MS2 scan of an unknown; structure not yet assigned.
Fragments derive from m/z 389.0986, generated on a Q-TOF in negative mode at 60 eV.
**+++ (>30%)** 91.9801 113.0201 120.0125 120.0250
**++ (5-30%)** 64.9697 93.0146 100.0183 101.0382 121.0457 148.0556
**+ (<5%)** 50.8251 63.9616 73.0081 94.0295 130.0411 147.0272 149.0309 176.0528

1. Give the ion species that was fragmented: [M-H]-
2. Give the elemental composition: C16H20F2N2O5S
3. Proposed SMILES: C1CCS(=O)(=O)N1CCC(=O)N(CCC(=O)O)Cc1cccc(F)c1F
